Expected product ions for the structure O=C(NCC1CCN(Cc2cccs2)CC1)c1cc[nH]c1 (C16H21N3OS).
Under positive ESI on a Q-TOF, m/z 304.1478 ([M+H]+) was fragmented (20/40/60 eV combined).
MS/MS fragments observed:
mz | I
--- | ---
94.029 | 9
96.081 | 3
97.011 | 100
141.103 | 3
190.033 | 3
194.100 | 4
206.129 | 7
211.127 | 5
304.148 | 48
Ion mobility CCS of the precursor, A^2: 170.0
